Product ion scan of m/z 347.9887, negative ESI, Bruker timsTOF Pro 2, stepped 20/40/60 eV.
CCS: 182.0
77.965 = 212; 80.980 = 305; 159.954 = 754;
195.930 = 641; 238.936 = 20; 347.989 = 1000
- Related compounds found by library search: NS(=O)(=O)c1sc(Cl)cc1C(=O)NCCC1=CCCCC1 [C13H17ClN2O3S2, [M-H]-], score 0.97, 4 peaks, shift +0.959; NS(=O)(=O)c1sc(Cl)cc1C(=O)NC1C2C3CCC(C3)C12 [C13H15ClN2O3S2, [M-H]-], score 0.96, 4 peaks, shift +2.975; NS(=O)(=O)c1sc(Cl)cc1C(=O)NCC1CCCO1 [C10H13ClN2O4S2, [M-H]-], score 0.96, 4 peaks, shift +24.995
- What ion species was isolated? [M-H]-
- Possible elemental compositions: C11H12ClN3O4S2 (+0.6 ppm), C15H6F2NO5P (+2.3 ppm), C16H7Cl2F2N3 (-7.3 ppm); 113 CHNOPSFCl formulas within 10 ppm
- Top-ranked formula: C11H12ClN3O4S2
- Molecular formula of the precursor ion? C11H11ClN3O4S2-
- Assigned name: 5-chloro-N-[(3,5-dimethyl-1,2-oxazol-4-yl)methyl]-2-sulfamoylthiophene-3-carboxamide
- Deduced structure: Cc1noc(C)c1CNC(=O)c1cc(Cl)sc1S(N)(=O)=O
